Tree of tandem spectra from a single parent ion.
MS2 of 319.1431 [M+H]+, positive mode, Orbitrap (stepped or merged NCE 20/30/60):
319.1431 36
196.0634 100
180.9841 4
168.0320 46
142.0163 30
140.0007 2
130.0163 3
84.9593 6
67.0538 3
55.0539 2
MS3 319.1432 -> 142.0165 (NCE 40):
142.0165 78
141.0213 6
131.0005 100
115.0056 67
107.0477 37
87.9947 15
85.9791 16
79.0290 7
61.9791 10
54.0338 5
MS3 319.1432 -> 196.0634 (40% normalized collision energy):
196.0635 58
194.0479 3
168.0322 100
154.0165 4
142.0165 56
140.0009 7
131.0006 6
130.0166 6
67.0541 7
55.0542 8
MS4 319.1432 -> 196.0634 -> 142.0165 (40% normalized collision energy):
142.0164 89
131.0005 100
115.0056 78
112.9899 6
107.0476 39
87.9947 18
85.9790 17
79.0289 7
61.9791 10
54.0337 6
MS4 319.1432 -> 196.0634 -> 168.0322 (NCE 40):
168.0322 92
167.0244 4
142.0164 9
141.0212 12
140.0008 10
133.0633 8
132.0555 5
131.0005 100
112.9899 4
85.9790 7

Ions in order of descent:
C15H20ClN6+ -(C10H15N3)-> C5H5ClN3+
C15H20ClN6+ -(C6H9N3)-> C9H11ClN3+ -(C4H6)-> C5H5ClN3+
C15H20ClN6+ -(C6H9N3)-> C9H11ClN3+ -(C2H4)-> C7H7ClN3+
Question: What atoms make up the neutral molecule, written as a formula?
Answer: C15H19ClN6
Question: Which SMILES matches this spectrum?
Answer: CN(c1ncc(C)cn1)C1CCCN(c2ncc(Cl)cn2)C1
